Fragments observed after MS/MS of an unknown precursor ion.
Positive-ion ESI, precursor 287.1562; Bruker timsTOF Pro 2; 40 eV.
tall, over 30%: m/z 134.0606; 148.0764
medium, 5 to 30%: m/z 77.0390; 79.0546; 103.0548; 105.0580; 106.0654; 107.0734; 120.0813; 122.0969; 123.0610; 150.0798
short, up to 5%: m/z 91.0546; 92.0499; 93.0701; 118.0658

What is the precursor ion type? [M+H]+
Identify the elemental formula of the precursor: C17H20FN2O+
Top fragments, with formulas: 150.0798 C8H10N2O+; 148.0764 C9H10NO+; 134.0606 C8H8NO+; 123.0610 C8H8F+; 122.0969 C8H12N+; 120.0813 C8H10N+; 107.0734 C7H9N+; 103.0548 C8H7+
Predicted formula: C17H19FN2O
Structural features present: amide, aniline nitrogen, benzene ring, aryl fluoride
Proposed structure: CN(C)c1ccc(C(=O)NCCc2cccc(F)c2)cc1
What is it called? 4-(dimethylamino)-N-[2-(3-fluorophenyl)ethyl]benzamide
